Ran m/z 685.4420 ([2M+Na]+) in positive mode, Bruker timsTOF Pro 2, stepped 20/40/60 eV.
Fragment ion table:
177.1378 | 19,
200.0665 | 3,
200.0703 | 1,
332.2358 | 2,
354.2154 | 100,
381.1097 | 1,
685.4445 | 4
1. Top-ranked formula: C19H29N3O2
2. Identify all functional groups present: methoxy, tertiary amine, urea, benzene ring, piperidine
3. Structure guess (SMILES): N(Cc1ccc(OC)c(C)c1)C(=O)N1CCCC2CN(C)CCC21
4. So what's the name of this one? N-[(4-methoxy-3-methylphenyl)methyl]-6-methyl-decahydro-1,6-naphthyridine-1-carboxamide
